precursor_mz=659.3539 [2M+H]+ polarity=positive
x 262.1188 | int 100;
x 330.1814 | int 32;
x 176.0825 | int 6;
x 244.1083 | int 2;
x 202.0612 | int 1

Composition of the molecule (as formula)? C18H23N3O3. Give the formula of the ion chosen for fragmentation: C36H47N6O6+. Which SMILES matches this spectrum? CCC(OC1CCCC1)C(=O)Nc1cccc(-c2nnc(C)o2)c1. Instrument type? Bruker timsTOF Pro 2. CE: 40 eV. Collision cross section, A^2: 259.5.
